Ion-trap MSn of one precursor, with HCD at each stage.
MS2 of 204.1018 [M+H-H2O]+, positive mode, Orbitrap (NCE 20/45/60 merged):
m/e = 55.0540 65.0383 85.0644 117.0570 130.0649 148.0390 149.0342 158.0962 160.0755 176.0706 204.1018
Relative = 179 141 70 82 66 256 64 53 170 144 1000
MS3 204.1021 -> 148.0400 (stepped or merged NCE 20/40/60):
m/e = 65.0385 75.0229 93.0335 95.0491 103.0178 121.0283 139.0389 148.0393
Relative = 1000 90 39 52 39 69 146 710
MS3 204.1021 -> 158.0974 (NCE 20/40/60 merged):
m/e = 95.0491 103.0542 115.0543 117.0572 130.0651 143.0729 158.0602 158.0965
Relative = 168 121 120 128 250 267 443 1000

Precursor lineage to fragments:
C12H14NO2+ -(C4H8)-> C8H6NO2+
C12H14NO2+ -(CH2O2)-> C11H12N+
Which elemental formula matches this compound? C12H15NO3. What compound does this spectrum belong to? 4-(4-hydroxypiperidin-1-yl)benzoic acid. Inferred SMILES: N1(c2ccc(C(=O)O)cc2)CCC(O)CC1.
